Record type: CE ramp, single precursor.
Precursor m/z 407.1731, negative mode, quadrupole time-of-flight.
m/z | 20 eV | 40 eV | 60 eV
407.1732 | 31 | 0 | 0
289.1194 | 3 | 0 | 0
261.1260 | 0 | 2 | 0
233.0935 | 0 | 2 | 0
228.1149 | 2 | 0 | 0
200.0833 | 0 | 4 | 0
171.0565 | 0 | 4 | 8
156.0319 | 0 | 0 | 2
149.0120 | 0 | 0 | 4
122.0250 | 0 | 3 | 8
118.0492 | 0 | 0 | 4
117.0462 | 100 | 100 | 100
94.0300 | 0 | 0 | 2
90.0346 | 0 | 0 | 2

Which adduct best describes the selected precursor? [M-H]-
Peak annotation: 117.0462 C7H5N2-
Which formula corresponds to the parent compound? C22H24N4O4
Proposed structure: CCN(CC(=O)Nc1ccc2c(c1)OCCO2)C(C)C(=O)Nc1ccc(C#N)cc1
